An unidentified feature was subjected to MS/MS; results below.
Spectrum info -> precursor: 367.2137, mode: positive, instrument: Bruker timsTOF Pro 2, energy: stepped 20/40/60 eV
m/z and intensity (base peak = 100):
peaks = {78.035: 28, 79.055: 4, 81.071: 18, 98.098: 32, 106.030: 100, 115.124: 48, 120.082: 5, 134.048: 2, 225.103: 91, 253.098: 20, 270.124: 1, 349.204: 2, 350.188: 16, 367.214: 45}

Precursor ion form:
[M+H]+
Assigned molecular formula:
C21H26N4O2
Please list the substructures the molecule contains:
amide; primary amine; benzene ring; pyridine
Please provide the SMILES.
NC1CCC(NC(=O)C(Cc2ccccc2)NC(=O)c2cccnc2)CC1
